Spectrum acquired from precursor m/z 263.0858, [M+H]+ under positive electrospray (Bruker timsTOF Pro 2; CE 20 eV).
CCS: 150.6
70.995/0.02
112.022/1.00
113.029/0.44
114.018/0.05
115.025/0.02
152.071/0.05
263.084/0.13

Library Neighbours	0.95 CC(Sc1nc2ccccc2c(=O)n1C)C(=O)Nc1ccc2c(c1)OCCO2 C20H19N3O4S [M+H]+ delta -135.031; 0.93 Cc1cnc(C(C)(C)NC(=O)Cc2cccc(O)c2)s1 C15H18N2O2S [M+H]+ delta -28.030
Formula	C13H14N2O2S
Precursor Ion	C13H15N2O2S+
Smiles	CC(=O)Nc1ccc(OCc2cnc(C)s2)cc1
